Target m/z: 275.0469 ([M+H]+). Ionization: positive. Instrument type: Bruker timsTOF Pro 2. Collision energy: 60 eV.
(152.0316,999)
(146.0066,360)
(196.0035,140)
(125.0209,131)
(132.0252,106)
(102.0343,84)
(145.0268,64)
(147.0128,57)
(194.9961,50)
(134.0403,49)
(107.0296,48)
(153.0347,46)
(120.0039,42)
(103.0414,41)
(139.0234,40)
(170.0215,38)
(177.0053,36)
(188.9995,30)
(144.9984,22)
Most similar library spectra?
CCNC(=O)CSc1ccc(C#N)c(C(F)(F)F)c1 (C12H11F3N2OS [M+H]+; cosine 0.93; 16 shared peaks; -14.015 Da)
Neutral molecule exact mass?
274.0388
Formula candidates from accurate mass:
C14H11O4P (+0.5 ppm), C11H9F3N2OS (+3.1 ppm), C11H12F2N2S2 (-5.0 ppm); 50 CHNOPSFCl formulas within 10 ppm
Which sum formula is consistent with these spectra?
C11H9F3N2OS
Give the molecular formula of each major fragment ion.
170.0215 C8H3F3N+, 145.0268 C7H4F3+, 134.0403 C8H5FN+, 102.0343 C7H4N+
What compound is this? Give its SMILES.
CNC(=O)CSc1ccc(C#N)c(C(F)(F)F)c1
Name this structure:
2-{[4-cyano-3-(trifluoromethyl)phenyl]sulfanyl}-N-methylacetamide
